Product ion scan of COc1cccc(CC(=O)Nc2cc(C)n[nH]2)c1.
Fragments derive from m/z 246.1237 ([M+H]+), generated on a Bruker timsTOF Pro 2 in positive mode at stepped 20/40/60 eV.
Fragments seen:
ions <- data.frame(mass = c(121.0656, 228.1138, 98.0722, 246.1243, 91.0552, 78.0473, 77.0394, 106.0423),
  intensity = c(100, 83, 45, 33, 28, 8, 7, 4))
CCS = 159.9
